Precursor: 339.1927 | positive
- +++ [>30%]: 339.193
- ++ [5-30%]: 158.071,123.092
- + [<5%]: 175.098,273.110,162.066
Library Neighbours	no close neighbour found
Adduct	[M+H]+
Candidate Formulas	C10H23F5N6O (+0.2 ppm), C18H22N6O (-0.3 ppm), C20H25F3O (-1.0 ppm), C15H31O6P (-1.2 ppm), C10H26N8O3S (+1.7 ppm); 19 CHNOPSFCl formulas within 5 ppm
Formula	C18H22N6O
Fragments	175.098 C9H11N4+, 158.071 C9H8N3+, 123.092 C7H11N2+
Smiles	Cc1nn(C)c(C)c1CCC(=O)NCc1ccc(-n2ccnc2)nc1
Instrument	Orbitrap ID-X
Collision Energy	NCE 20
